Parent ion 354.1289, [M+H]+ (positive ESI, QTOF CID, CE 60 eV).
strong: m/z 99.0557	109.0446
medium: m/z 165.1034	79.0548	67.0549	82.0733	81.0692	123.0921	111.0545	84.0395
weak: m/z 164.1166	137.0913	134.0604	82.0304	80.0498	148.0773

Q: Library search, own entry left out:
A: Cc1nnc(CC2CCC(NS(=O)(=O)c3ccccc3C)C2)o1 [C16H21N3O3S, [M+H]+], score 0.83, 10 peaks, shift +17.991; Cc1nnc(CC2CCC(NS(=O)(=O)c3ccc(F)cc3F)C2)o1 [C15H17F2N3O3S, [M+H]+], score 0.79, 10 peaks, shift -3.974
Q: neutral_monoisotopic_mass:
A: 353.1209
Q: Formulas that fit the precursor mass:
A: C16H20FN3O3S (+1.9 ppm), C13H25Cl2N5S (+2.4 ppm), C15H22ClF2NO4 (+3.1 ppm); 83 CHNOPSFCl formulas within 10 ppm
Q: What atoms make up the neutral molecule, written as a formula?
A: C16H20FN3O3S
Q: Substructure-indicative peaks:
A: 109.0446 = fluorobenzyl
Q: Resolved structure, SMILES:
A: Cc1nnc(CC2CCC(NS(=O)(=O)c3cc(F)ccc3C)C2)o1
Q: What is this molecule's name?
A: 5-fluoro-2-methyl-N-[(1S,3R)-3-[(5-methyl-1,3,4-oxadiazol-2-yl)methyl]cyclopentyl]benzene-1-sulfonamide
